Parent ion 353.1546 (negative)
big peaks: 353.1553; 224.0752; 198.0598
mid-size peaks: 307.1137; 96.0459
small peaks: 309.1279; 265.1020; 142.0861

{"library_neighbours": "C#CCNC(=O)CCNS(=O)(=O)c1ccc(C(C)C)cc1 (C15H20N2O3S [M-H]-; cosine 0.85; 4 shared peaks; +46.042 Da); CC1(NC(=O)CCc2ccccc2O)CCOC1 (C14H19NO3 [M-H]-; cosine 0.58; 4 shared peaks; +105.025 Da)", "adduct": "[M-H]-", "formula": "C17H26N2O4S", "fragments": "309.1279 C15H21N2O3S-; 307.1137 C15H19N2O3S-; 224.0752 C11H14NO2S-; 198.0598 C9H12NO2S-; 96.0459 C5H6NO-", "smiles": "C(=O)(CCNS(=O)(=O)c1c(C)cc(C)cc1C)NC1CC1OCC", "instrument": "Bruker timsTOF Pro 2", "collision_energy": "20 eV", "ccs": "188.4"}
